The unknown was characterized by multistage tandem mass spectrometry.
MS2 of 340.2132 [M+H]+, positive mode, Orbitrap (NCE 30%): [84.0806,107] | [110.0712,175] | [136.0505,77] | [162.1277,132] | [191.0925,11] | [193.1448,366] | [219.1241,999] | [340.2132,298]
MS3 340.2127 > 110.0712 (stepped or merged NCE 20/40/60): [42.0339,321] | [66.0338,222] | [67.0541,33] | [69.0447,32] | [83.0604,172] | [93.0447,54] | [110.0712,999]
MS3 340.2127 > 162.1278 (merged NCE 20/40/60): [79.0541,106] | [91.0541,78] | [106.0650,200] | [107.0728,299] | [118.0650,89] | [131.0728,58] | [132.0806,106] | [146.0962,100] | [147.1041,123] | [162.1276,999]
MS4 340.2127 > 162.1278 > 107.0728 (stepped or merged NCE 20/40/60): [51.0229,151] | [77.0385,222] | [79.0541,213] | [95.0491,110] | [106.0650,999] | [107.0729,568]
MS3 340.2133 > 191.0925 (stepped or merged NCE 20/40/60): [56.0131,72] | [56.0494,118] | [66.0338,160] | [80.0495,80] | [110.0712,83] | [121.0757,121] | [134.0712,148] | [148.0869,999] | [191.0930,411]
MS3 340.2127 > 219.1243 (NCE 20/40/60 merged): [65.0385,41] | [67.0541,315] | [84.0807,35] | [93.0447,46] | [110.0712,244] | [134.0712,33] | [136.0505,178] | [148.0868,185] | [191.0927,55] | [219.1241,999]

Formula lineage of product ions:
C19H26N5O+ -(C14H18N2O)-> C5H8N3+
C19H26N5O+ -(C10H15N)-> C9H11N4O+
C19H26N5O+ -(C8H11N)-> C11H15N4O+
{"formula": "C19H25N5O", "smiles": "N(C(=O)N1CCC(Nc2cc(C)ncn2)CC1)c1ccc(C)c(C)c1"}
